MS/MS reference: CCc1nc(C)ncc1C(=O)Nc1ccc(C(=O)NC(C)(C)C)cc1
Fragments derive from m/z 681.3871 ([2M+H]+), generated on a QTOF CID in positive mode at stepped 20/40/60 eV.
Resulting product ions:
341.1970 | 100; 285.1352 | 84; 268.1084 | 35; 149.0717 | 11
